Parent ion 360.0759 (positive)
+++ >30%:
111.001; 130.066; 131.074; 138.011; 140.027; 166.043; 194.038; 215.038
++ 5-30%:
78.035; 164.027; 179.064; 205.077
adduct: [M+H]+
formula: C17H14ClN3O4
fragments: 194.038 C10H9ClNO+; 166.043 C9H9ClN+; 140.027 C7H7ClN+; 138.011 C7H5ClN+; 130.066 C9H8N+
smiles: O=C(NC1CCN(c2cccc(Cl)c2)C1=O)c1ccc(C(=O)O)nc1
instrument: Bruker timsTOF Pro 2
collision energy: 60 eV
ccs: 196.2
